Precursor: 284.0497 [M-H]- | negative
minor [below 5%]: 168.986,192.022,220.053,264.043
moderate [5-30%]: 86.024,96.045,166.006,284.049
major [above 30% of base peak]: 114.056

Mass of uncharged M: 285.0568. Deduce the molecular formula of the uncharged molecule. C13H13ClFNO3. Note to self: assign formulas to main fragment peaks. 264.043 C13H11ClNO3-; 166.006 C8H5ClNO-; 114.056 C5H8NO2-; 96.045 C5H6NO-; 86.024 C3H4NO2-. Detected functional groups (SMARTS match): carboxylic acid, amide, benzene ring, aryl fluoride, aryl chloride. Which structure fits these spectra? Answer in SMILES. c1ccc(F)c(CC(=O)NC2(C(=O)O)CCC2)c1Cl. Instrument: Bruker timsTOF Pro 2. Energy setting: stepped 20/40/60 eV. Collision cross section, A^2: 165.9.
